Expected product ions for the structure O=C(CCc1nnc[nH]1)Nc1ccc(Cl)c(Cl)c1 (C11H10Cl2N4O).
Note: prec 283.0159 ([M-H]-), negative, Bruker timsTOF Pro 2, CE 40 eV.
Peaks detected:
x: [94.041, 95.025, 122.036, 123.995, 159.972]
y: [75, 10, 41, 8, 100]
label: ["C4H4N3-", null, "C5H4N3O-", "C6H3ClN-", "C6H4Cl2N-"]
Collision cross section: 169.8
